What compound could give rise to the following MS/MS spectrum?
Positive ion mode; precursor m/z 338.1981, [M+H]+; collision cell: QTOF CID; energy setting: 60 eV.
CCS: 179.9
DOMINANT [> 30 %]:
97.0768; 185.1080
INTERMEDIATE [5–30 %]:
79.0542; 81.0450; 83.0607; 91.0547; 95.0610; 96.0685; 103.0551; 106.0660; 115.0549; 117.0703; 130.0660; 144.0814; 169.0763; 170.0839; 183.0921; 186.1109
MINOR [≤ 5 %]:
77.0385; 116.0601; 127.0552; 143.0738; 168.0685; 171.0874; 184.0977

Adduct [M+H]+ -> M = 338.1981 - 1.0073 = 337.1908 Da
23 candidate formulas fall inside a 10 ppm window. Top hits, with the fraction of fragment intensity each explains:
C19H23N5O +1.7 ppm, 93%
C16H24FN5O2 -1.7 ppm, 89%
C17H28N3O2P -3.2 ppm, 82%
C11H27N7O3S +3.6 ppm, 75%
C16H27N5OS -8.3 ppm, 82%
Note: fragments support C19H23N5O best. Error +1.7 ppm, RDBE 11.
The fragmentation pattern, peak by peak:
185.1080 C12H13N2+, loss of C7H11N3O
183.0921 C12H11N2+, loss of C7H13N3O
170.0839 C11H10N2+, loss of C8H14N3O
169.0763 C11H9N2+, loss of C8H15N3O
106.0660 C7H8N+, loss of C12H16N4O
103.0551 C8H7+, loss of C11H17N5O
97.0768 C5H9N2+, loss of C14H15N3O
Which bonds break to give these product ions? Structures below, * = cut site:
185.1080 *C(Cc1nccn1C)c1ccccc1
183.0921 *C(Cc1nccn1C)c1ccccc1
170.0839 *C(Cc1nccn1*)c1ccccc1
169.0763 *C(Cc1nccn1*)c1ccccc1
Compound: Cn1ccnc1CC(NC(=O)NCCn1cccc1)c1ccccc1; Formula: C19H23N5O
